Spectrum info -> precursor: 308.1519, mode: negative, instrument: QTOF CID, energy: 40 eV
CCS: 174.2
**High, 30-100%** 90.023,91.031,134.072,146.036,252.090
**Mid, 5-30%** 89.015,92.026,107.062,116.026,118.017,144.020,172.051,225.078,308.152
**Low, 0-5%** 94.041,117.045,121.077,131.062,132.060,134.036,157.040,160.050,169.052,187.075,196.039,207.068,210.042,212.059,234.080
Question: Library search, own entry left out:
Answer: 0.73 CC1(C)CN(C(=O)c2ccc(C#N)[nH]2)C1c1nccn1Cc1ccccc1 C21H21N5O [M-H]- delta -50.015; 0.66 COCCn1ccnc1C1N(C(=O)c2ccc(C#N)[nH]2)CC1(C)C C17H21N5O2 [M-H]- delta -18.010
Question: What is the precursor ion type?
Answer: [M-H]-
Question: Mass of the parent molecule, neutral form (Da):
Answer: 309.1590
Question: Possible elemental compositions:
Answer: C9H21ClFN9 (-0.2 ppm), C17H19N5O (+0.7 ppm), C13H24FNO6 (+1.3 ppm), C17H27NS2 (+2.2 ppm), C15H24N3O2P (-4.6 ppm); 20 CHNOPSFCl formulas within 10 ppm
Question: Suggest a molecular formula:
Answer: C17H19N5O
Question: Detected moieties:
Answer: amide; nitrile; imidazole
Question: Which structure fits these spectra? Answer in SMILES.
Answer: CC1(C)CN(C(=O)c2ccc(C#N)[nH]2)C1c1nccn1C1CC1
